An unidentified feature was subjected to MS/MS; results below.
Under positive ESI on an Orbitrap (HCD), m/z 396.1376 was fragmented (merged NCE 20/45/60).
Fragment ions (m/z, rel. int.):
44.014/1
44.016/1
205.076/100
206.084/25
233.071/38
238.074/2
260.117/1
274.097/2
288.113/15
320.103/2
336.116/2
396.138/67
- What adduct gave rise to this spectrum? [M+H]+
- What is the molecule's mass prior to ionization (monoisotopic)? 395.1304
- Elemental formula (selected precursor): C21H22N3O3S+
- The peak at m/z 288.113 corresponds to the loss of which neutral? C3H8O2S
- Give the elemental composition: C21H21N3O3S
- What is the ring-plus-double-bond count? 13
- What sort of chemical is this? Amino acids, peptides, and analogues
- Top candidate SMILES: COC(=O)C(CCSC)NC(=O)c1cc(-c2ccccn2)nc2ccccc12
